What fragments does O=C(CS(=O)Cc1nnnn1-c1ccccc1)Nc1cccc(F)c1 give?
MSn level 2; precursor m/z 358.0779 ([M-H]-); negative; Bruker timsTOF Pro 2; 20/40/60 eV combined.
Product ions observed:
<masses>110.0417 117.0466 273.0503 205.0187 203.0402 225.0835 157.0518 124.0233 134.0412 116.0511 129.0459 152.0520 315.0620 308.0951 90.0354 73.9710 271.0711 267.0932</masses>
<heights>100 35 27 26 20 19 18 14 11 11 10 9 6 5 4 3 3 3</heights>
<label>"C6H5FN-" "" "" "C8H5N4OS-" "C9H7N4S-" "" "C8H5N4-" "" "C8H5FN-" "C8H6N-" "" "C8H7FNO-" "" "" "C6H4N-" "CNOS-" "" ""</label>
CCS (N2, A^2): 174.4
